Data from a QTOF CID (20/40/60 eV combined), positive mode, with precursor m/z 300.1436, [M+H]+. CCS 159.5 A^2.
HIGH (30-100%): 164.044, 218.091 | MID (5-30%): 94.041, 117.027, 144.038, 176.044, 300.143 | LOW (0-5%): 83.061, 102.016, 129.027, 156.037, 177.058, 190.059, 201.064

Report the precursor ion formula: C13H17F3N5+
What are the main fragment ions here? 218.091 C9H11F3N3+; 176.044 C6H5F3N3+; 164.044 C5H5F3N3+; 144.038 C5H4F2N3+; 94.041 C4H4N3+; 83.061 C4H7N2+
Precursor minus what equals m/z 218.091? C4H6N2
What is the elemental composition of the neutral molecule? C13H16F3N5
RDB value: 7
Give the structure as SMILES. Cc1cnn(C(C)C(C)Nc2nccc(C(F)(F)F)n2)c1
